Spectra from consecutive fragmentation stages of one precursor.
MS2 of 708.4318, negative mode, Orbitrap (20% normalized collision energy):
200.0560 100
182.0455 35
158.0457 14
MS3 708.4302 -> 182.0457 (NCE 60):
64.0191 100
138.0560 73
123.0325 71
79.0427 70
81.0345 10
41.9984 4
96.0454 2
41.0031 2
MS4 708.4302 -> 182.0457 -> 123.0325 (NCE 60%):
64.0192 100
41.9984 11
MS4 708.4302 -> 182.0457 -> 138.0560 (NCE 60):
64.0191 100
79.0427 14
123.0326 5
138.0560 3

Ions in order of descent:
C38H62NO11- -(C30H54O7)-> C8H8NO4- -(C2H3O2)-> C6H5NO2-
C38H62NO11- -(C30H54O7)-> C8H8NO4- -(CO2)-> C7H8NO2-
What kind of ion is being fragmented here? [M-H]-
Suggest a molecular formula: C38H63NO11
How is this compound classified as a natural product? Terpenoids > Triterpenoids > Lanostane, Tirucallane and Euphane triterpenoids
Suggested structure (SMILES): CC(O)(CC(=O)NCC(=O)O)CC(=O)OC1C(O)CC2(C)C3=C(CCC2C1(C)C)C1(C)CCC(C(CO)CCC(O)C(C)(C)O)C1(C)C(O)C3
What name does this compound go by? Fasciculic acid C
Which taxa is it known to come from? Hypholoma fasciculare
